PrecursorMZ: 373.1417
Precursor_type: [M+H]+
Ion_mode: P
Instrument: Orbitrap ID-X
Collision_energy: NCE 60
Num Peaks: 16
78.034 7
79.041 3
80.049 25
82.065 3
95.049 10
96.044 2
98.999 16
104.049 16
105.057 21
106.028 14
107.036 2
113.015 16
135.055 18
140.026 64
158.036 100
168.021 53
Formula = C19H21ClN4O2
Smiles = CNc1ccc(Cl)c(C(=O)NC2CCN(C(=O)c3ccncc3)CC2)c1
